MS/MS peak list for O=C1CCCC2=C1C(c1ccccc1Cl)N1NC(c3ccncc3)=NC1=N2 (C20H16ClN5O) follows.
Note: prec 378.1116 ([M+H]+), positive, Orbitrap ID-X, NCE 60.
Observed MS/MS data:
55.018 12
80.049 46
92.049 5
119.060 7
158.084 8
165.066 12
213.077 4
223.098 6
224.106 4
241.109 50
271.039 7
299.070 100
